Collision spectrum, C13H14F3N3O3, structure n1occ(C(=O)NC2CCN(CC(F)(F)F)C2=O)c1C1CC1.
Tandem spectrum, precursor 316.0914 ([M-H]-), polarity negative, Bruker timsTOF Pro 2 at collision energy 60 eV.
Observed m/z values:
# m/z;rel. int.;Ion
209.0388;19;
148.0207;42;
146.0260;21;
124.0429;22;
124.0206;71;C6H3FNO-
118.0314;57;
110.0247;74;C5H4NO2-
94.0311;47;
91.0299;22;C5H3N2-
82.0299;40;C4H4NO-
81.0341;20;C5H5O-
68.9967;100;CF3-
CCS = 168.5
